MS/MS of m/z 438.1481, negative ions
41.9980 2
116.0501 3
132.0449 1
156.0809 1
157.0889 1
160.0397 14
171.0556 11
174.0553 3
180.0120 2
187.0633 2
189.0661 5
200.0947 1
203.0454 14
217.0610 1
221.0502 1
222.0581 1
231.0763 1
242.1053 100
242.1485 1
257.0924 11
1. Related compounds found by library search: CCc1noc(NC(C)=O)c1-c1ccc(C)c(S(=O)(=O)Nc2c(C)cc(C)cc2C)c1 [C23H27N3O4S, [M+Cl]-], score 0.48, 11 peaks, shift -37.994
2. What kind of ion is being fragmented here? [M-H]-
3. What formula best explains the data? C23H25N3O4S
4. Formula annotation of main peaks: 242.1053 C14H14N2O2-; 116.0501 C8H6N-
5. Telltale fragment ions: 41.9980 = cyanate
6. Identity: N-{3-ETHYL-4-[4-METHYL-3-(1,2,3,4-TETRAHYDROQUINOLINE-1-SULFONYL)PHENYL]-1,2-OXAZOL-5-YL}ACETAMIDE
7. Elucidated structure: CCc1noc(NC(C)=O)c1-c1ccc(C)c(S(=O)(=O)N2CCCc3ccccc32)c1
8. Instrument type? Orbitrap ID-X
9. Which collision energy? 45% (normalized)
